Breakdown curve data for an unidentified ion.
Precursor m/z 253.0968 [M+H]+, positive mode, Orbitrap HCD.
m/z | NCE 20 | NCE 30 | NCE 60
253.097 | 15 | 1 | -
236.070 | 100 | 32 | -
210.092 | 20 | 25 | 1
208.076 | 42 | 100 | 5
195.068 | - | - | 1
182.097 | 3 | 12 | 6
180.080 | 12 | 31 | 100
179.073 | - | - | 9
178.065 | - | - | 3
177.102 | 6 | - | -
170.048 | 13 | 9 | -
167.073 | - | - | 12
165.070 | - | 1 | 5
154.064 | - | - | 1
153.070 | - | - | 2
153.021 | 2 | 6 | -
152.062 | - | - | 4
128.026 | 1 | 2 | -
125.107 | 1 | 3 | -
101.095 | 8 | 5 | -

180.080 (C13H10N+) becomes the base peak at high energy, while 236.070 (C15H10NO2+) holds that role at low energy.
Major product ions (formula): 236.070 C15H10NO2+, 210.092 C14H12NO+, 208.076 C14H10NO+, 182.097 C13H12N+, 180.080 C13H10N+, 167.073 C12H9N+. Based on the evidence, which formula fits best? C15H12N2O2. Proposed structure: NC(=O)N1c2ccccc2CC(=O)c2ccccc21. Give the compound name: Oxcarbazepine.
